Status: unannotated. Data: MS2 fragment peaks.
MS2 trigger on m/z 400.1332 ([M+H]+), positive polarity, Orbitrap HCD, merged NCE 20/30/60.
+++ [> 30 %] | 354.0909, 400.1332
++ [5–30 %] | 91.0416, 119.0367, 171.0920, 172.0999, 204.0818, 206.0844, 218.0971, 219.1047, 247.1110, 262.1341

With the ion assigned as [M+H]+, the free molecule has mass 400.1332 - 1.0073 = 399.1259.
5 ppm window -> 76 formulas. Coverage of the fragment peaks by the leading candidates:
C18H15F2N7O2 +1.0 ppm, 100%
C20H21N3O4S +1.6 ppm, 100%
C12H17N9O7 +2.1 ppm, 80%
C18H23F2N3OS2 +2.2 ppm, 82%
Both C20H21N3O4S and C18H15F2N7O2 account for the product ions equally. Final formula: C20H21N3O4S (+1.6 ppm, RDBE 12).
Can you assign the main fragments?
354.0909 C18H16N3O3S+, loss of ethanol (C2H6O)
172.0999 C11H12N2+, loss of C9H10NO4S
171.0920 C11H11N2+, loss of C9H11NO4S
119.0367 C7H5NO+, loss of C13H17N2O3S
91.0416 C6H5N+, loss of C14H17N2O4S
Here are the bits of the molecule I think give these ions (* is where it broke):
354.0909 *C(=O)c1cccc(NS(=O)(=O)c2cc(-c3cc(C)[nH]n3)ccc2C)c1
172.0999 *c1cc(-c2cc(C)[nH]n2)ccc1C
171.0920 *c1cc(-c2cc(C)[nH]n2)ccc1C
119.0367 *Nc1cccc(C(*)=O)c1
Verdict: ETHYL 3-[2-METHYL-5-(3-METHYL-1H-PYRAZOL-5-YL)BENZENESULFONAMIDO]BENZOATE, formula C20H21N3O4S, SMILES CCOC(=O)c1cccc(NS(=O)(=O)c2cc(-c3cc(C)[nH]n3)ccc2C)c1.
Class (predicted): Azoles / Pyrazoles
